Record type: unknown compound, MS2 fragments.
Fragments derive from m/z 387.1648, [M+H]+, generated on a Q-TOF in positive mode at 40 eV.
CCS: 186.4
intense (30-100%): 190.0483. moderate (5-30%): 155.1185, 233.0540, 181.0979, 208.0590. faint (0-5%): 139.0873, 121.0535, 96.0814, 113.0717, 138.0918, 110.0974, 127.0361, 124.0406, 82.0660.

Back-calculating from [M+H]+, 387.1648 - 1.0073 yields a neutral mass of 386.1575 Da.
107 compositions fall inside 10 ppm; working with C17H21F3N4O3 (+2.5 ppm; RDBE 8).
Identify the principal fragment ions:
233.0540 C9H8F3N2O2+, loss of C8H14N2O
190.0483 C8H7F3NO+, loss of C9H15N3O2
155.1185 C8H15N2O+, loss of C9H7F3N2O2
For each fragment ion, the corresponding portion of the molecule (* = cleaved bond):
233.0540 *C(=O)NCc1cccc(OCC(F)(F)F)n1
190.0483 *Cc1cccc(OCC(F)(F)F)n1
155.1185 *N1CCC2(CC1)CNC(=O)C2
Answer: C17H21F3N4O3, O=C1CC2(CCN(C(=O)NCc3cccc(OCC(F)(F)F)n3)CC2)CN1
